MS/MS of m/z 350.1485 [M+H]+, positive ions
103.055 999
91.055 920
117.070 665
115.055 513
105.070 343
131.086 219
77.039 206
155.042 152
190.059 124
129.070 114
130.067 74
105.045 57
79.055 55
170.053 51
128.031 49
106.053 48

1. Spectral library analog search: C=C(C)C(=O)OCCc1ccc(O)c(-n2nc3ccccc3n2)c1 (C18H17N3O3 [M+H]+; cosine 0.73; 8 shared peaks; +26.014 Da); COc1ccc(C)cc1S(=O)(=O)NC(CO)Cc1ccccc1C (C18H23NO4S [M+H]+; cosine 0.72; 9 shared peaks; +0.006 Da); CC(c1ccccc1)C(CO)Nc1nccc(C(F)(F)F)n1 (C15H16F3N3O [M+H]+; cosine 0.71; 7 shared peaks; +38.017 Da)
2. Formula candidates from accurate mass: C10H20ClF4N7 (+2.1 ppm), C18H18F3N3O (+2.9 ppm), C13H24F4NO3P (-5.1 ppm), C13H27ClF2NO3P (+7.8 ppm), C12H23ClF3N3O3 (+9.2 ppm); 63 CHNOPSFCl formulas within 10 ppm
3. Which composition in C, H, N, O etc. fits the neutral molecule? C18H18F3N3O
4. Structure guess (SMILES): c1ccc(C2(C(=O)N3CCc4[nH]nc(C(F)(F)F)c4C3)CCC2)cc1
5. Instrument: Bruker timsTOF Pro 2
6. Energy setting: 60 eV
7. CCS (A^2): 173.1
